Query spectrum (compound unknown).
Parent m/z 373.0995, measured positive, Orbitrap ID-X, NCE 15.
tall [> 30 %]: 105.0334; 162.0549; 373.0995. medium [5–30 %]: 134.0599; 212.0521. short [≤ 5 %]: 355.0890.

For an [M+H]+ ion, the uncharged species has mass 373.0995 - 1.0073 = 372.0922 Da.
Only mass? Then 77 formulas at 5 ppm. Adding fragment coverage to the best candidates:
C19H14F2N2O4 +0.2 ppm, 100%
C14H20N4O4S2 -1.0 ppm, 100%
C9H12F4N8O4 +1.2 ppm, 100%
C13H16N4O9 +1.3 ppm, 100%
C14H12N8O5 -2.3 ppm, 100%
C19H14F2N2O4 and C13H16N4O9 tie on the fragments. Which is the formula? C19H14F2N2O4 (+0.2 ppm, RDBE 13).
Product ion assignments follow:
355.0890 C19H13F2N2O3+, loss of water (H2O)
212.0521 C10H8F2NO2+, loss of C9H7NO2
162.0549 C9H8NO2+, loss of C10H7F2NO2
134.0599 C8H8NO+, loss of C11H7F2NO3
105.0334 C7H5O+, loss of C12H10F2N2O3; benzoyl
Record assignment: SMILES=O=C(CNC(=O)c1ccccc1)OCc1cc(-c2ccc(F)cc2F)on1; formula=C19H14F2N2O4
